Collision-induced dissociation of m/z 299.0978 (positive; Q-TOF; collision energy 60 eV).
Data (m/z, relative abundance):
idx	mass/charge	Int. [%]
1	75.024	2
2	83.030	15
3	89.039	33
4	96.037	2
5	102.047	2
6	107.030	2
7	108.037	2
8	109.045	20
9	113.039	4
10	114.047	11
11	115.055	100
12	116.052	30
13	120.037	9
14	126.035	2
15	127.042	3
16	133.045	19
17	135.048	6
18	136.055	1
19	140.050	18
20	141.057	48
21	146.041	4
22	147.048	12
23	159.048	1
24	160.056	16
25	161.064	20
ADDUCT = [M+H]+
FORMULA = C12H15FN4O2S
SMILES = CCS(=O)(=O)NCc1cn(-c2c(C)cccc2F)nn1
